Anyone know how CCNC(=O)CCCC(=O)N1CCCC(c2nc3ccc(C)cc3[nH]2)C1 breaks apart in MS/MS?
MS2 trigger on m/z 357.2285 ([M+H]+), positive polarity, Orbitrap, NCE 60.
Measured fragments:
m/z	44.013	70.065	72.044	84.081	114.092	138.092	147.092	159.092	187.124	199.124	216.151	284.177
abundance	169	202	271	86	999	162	340	611	498	474	215	127
